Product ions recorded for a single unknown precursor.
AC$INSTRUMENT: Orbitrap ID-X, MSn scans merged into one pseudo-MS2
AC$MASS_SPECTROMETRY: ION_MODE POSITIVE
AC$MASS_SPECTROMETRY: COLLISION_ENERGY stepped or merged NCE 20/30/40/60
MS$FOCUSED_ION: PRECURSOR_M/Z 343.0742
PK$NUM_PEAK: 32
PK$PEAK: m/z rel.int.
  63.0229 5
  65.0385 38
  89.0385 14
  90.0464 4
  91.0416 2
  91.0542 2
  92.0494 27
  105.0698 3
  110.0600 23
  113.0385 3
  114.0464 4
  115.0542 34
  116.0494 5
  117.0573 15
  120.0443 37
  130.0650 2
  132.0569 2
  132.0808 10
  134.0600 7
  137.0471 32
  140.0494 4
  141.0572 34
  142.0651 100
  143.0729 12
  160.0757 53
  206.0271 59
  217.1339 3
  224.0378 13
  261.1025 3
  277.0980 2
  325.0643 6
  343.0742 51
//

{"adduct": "[M+H]+", "formula": "C17H14N2O4S", "groups": "carboxylic acid; aniline nitrogen; sulfonamide; benzene ring; pyridine", "smiles": "Cc1cc(S(=O)(=O)Nc2cccc(C(=O)O)c2)c2ncccc2c1"}
